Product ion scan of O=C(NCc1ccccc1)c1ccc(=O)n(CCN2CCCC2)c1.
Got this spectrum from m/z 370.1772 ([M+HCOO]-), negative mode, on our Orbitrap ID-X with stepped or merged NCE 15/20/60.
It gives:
44.998 100
92.050 3
94.029 17
120.045 7
184.076 4
227.082 3
324.172 92
370.177 3
